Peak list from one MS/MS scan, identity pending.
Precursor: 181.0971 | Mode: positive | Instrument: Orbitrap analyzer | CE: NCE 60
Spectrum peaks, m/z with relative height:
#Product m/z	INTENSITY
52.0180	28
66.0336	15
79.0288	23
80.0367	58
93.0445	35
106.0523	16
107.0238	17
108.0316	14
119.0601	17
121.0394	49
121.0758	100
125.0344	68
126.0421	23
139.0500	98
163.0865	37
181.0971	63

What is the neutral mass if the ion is [M+H]+? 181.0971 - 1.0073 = 180.0898 Da.
Candidates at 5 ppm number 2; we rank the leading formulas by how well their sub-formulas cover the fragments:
C9H12N2O2 -0.3 ppm, 100%
C4H13ClN6 +4.5 ppm, 0%
The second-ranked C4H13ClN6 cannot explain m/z 121.0758, whereas C9H12N2O2 assigns it as C7H9N2+.
Fragment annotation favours C9H12N2O2, with a -0.3 ppm error and RDBE of 5.
My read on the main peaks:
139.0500 C6H7N2O2+, loss of C3H6
125.0344 C5H5N2O2+, loss of C4H8
121.0758 C7H9N2+, loss of C2H4O2
121.0394 C6H5N2O+, loss of C3H8O
80.0367 C4H4N2+, loss of C5H9O2
So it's CC1CCCc2nc(C(=O)O)cn21, which fits C9H12N2O2.
